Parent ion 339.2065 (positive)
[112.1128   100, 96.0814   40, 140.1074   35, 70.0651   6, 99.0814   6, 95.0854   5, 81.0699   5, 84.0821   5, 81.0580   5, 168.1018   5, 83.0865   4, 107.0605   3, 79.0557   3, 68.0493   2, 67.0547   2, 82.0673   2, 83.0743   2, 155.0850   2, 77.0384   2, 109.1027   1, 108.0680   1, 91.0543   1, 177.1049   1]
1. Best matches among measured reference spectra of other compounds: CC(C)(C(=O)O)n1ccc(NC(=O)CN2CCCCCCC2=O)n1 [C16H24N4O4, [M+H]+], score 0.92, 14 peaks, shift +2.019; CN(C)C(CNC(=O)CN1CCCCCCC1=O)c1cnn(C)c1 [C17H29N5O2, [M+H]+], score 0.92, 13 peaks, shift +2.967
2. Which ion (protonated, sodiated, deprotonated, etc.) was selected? [M+H]+
3. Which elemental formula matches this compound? C21H26N2O2
4. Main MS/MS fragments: 140.1074 C8H14NO+, 112.1128 C7H14N+, 99.0814 C6H11O+, 96.0814 C6H10N+, 95.0854 C7H11+, 84.0821 C5H10N+, 81.0699 C6H9+, 70.0651 C4H8N+
5. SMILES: C(C(=O)NCCc1ccc2ccccc2c1)N1CCCCCCC1=O
6. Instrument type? Bruker timsTOF Pro 2
7. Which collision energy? 60 eV
8. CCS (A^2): 176.2
